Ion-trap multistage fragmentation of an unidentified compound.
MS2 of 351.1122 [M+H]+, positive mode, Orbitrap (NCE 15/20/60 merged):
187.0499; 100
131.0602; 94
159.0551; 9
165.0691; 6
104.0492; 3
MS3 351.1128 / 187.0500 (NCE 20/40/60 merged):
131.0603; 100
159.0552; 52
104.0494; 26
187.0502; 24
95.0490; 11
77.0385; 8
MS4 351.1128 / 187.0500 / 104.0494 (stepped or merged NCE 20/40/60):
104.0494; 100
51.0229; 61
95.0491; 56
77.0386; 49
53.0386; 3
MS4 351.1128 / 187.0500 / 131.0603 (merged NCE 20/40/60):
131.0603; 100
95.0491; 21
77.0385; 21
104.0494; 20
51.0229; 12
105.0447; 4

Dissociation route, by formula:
C15H19N4O4S+, minus C5H12N2O2S gives C10H7N2O2+, minus C2O2 gives C8H7N2+
Determine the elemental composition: C15H18N4O4S. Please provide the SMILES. c12ccccc1ncc(=O)n2CC(=O)N1CCN(S(C)(=O)=O)CC1.
